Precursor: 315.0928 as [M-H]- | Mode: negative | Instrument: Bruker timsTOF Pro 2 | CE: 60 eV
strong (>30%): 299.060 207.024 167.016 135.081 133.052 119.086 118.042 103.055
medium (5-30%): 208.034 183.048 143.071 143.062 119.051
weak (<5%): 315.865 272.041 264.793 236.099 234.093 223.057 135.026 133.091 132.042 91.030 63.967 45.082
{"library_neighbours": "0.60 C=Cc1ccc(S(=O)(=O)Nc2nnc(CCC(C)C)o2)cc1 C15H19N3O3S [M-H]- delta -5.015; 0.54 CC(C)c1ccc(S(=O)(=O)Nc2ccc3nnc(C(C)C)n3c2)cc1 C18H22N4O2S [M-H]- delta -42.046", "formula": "C15H16N4O2S", "smiles": "CC(C)c1cccc(S(=O)(=O)Nc2nc3ccccn3n2)c1"}
